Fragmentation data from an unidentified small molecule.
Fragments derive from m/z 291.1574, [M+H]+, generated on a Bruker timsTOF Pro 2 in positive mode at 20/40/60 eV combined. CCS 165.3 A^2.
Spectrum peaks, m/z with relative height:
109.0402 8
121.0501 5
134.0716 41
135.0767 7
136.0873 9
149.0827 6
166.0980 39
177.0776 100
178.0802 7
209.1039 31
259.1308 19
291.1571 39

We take [M+H]+, so the intact neutral weighs 291.1574 - 1.0073 = 290.1501 Da.
Note: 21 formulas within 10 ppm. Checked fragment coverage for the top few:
C10H19FN6O3 -0.5 ppm, 23%
C11H23N4O3P -2.3 ppm, 23%
C13H18N6O2 +3.4 ppm, 93%
C8H19ClN10 +6.4 ppm, 58%
C8H16F2N10 -9.0 ppm, 21%
C13H18N6O2 accounts for m/z 259.1308 as C12H15N6O+, something the runner-up C8H19ClN10 cannot do.
Chosen: C13H18N6O2. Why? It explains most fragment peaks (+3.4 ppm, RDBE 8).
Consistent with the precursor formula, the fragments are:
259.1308 C12H15N6O+, loss of methanol (CH4O)
166.0980 C8H12N3O+, loss of C5H7N3O
136.0873 C7H10N3+, loss of C6H9N3O2
134.0716 C7H8N3+, loss of C6H11N3O2
109.0402 C5H5N2O+, loss of C8H14N4O
Fragmentation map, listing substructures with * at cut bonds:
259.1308 *Cc1nc2n(n1)CCCC2Nc1nc(C2CC2)no1
166.0980 *C1CCCn2nc(COC)nc21
136.0873 *Cc1nc2n(n1)CCCC2*
134.0716 *Cc1nc2n(n1)CCCC2*
Output: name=3-cyclopropyl-N-[2-(methoxymethyl)-5H,6H,7H,8H-[1,2,4]triazolo[1,5-a]pyridin-8-yl]-1,2,4-oxadiazol-5-amine; formula=C13H18N6O2; smiles=c12nc(COC)nn1CCCC2Nc1nc(C2CC2)no1
